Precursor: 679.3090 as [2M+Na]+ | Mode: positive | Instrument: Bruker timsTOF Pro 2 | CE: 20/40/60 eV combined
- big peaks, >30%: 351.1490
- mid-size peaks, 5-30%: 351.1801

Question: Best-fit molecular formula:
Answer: C19H21FN2O2
Question: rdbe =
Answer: 10
